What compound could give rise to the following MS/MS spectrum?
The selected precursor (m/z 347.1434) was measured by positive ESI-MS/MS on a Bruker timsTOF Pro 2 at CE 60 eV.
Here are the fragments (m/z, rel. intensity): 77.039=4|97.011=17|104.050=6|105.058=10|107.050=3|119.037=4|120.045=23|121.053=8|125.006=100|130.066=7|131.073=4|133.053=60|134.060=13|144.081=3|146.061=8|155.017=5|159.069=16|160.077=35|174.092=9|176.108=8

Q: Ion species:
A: [M+H]+
Q: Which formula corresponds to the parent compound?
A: C18H22N2O3S
Q: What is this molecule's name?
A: 3-(methoxymethyl)-N-[1-(2-methoxyphenyl)pyrrolidin-3-yl]thiophene-2-carboxamide
Q: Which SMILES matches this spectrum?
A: COCc1ccsc1C(=O)NC1CCN(c2ccccc2OC)C1
